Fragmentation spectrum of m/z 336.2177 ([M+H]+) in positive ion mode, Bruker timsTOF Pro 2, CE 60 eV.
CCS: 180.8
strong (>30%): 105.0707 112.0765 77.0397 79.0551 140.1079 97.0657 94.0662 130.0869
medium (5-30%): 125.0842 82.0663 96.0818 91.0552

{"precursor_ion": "C19H30NO4+", "diagnostic_ions": "77.0397 = phenyl", "formula": "C19H29NO4", "rdbe": "6", "smiles": "Cc1ccc(C)c(OCC(O)CN2CCOC3(CCOCC3)C2)c1", "name": "1-(2,5-dimethylphenoxy)-3-{1,9-dioxa-4-azaspiro[5.5]undecan-4-yl}propan-2-ol"}
